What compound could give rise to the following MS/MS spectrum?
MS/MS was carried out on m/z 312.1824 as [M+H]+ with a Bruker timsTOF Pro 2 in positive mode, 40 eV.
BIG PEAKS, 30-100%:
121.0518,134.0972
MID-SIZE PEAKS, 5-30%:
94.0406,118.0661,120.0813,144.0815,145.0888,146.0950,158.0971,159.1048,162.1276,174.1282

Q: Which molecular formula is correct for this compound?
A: C17H21N5O
Q: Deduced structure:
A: CCC1CN(C)c2ccccc2CN1C(=O)c1nccnc1N
